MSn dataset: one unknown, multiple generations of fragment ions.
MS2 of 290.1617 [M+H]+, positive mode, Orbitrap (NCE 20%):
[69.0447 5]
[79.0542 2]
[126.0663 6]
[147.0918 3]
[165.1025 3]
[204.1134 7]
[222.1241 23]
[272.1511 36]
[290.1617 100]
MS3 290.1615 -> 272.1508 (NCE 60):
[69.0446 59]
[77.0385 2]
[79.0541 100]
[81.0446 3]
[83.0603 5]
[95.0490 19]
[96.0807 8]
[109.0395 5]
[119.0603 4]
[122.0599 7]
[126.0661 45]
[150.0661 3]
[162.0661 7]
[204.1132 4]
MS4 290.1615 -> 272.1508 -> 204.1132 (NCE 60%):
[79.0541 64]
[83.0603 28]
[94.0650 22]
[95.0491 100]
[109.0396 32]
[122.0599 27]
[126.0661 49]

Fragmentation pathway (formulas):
C14H20N5O2+ -(H2O)-> C14H18N5O+ -(C3H4N2)-> C11H14N3O+
Formula: C14H19N5O2
Name: rac-2-{[(1R,2R)-2-hydroxy-4-[(1H-pyrazol-1-yl)methyl]cyclopentyl]amino}-6-methylpyrimidin-4-ol
Smiles: Cc1cc(=O)[nH]c(NC2CC(Cn3cccn3)CC2O)n1
